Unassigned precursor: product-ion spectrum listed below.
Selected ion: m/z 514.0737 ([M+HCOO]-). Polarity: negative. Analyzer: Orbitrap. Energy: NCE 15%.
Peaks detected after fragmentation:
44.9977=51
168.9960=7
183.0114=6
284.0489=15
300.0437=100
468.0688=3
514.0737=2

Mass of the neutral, [M+HCOO]- basis: 514.0737 - 44.9982 = 469.0755 Da
Of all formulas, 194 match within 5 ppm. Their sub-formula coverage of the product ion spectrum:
C19H17F2N3O7S -0.1 ppm, 100%
C15H13F6N7O2S -0.1 ppm, 100%
C16H20N7O4PS2 -0.2 ppm, 100%
C17H11F4N7O5 -0.6 ppm, 100%
C22H19N3O5S2 -2.4 ppm, 100%
Tie-break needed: C22H19N3O5S2 = C17H11F4N7O5 on fragment coverage. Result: C22H19N3O5S2 (-2.4 ppm, RDBE 15).
Explained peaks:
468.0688 C22H18N3O5S2-, loss of formic acid from the adduct (CH2O2)
300.0437 C14H10N3O3S-, loss of C9H10O4S
284.0489 C14H10N3O2S-, loss of C9H10O5S
183.0114 C8H7O3S-, loss of C15H13N3O4S
168.9960 C7H5O3S-, loss of C16H15N3O4S
Correct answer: c12cc(OC)c(OC)cc1n(-c1cc(OCc3ccccc3S(C)(=O)=O)c(C#N)s1)cn2 with formula C22H19N3O5S2
Class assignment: Benzimidazoles
